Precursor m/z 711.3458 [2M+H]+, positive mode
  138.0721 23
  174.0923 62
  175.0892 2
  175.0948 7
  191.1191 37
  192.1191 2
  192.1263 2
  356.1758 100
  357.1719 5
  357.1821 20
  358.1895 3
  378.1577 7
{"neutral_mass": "355.1696", "formula": "C20H22FN3O2", "smiles": "Cc1cc(F)ccc1NCC(=O)NCc1cccc(NC(=O)C2CC2)c1", "instrument": "Bruker timsTOF Pro 2", "collision_energy": "stepped 20/40/60 eV", "ccs": "260.3"}
